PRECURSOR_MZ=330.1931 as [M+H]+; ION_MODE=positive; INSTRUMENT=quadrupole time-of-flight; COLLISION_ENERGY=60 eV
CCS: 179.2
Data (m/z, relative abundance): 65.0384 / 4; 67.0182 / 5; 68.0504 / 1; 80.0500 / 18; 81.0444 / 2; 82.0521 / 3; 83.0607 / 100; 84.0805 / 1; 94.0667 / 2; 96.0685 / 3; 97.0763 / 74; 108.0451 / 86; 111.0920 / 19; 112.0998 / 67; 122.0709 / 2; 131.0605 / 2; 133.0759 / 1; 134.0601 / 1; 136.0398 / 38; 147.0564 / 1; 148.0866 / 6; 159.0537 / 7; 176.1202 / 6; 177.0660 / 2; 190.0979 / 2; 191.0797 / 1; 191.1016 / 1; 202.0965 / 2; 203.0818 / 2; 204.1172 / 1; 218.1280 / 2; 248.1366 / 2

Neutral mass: 329.1852. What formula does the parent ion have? C17H24N5O2+. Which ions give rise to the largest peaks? 159.0537 C9H7N2O+, 136.0398 C7H6NO2+, 112.0998 C6H12N2+, 111.0920 C6H11N2+, 108.0451 C6H6NO+, 97.0763 C5H9N2+, 83.0607 C4H7N2+, 80.0500 C5H6N+. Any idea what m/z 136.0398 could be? C7H6NO2+. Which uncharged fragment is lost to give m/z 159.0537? C8H17N3O. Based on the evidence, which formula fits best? C17H23N5O2. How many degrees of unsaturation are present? 9. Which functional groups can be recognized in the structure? amide, tertiary amine, pyridine, piperazine, imidazole. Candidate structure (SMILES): C1(c2nccn2C)CN(C(=O)c2cc(C)nc(O)c2)CCN1CC.
